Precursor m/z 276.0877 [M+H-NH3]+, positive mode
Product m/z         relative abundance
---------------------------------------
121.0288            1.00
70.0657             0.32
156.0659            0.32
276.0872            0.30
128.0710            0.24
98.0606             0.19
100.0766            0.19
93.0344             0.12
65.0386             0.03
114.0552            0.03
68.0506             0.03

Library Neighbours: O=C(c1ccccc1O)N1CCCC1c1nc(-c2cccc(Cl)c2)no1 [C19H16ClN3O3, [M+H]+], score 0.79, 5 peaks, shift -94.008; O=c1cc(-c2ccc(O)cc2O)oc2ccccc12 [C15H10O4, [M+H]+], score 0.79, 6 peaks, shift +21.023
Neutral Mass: 292.1059
Candidate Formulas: C10H12F4N6 (+3.5 ppm), C14H16N2O5 (+3.6 ppm), C11H20ClF3O3 (+5.7 ppm), C14H16F4O2 (-5.7 ppm); 38 CHNOPSFCl formulas within 10 ppm
Formula: C14H16N2O5
Smiles: NC(=O)c1ccc(OCC(=O)N2CCCC2C(=O)O)cc1
Instrument: Bruker timsTOF Pro 2
Collision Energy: 20/40/60 eV combined
